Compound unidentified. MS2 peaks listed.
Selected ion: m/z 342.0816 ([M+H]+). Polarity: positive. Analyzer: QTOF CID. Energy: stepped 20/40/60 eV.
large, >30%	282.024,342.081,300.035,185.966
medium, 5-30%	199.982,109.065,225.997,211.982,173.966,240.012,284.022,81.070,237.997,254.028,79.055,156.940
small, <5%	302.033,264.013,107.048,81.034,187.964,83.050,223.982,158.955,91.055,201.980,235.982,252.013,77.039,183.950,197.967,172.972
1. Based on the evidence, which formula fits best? C14H20BrN3O2
2. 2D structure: CC(C)OC(=O)CC1CCCN(c2ncc(Br)cn2)C1
